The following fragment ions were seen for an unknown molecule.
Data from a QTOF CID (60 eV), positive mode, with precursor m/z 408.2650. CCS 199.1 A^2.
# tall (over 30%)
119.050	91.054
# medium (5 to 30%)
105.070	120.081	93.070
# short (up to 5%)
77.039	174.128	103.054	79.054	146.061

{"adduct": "[M+H]+", "formula": "C25H33N3O2", "smiles": "C(NC(=O)C(NC(=O)c1cccc(C)c1)C(C)C)c1ccccc1CN1CCCC1"}
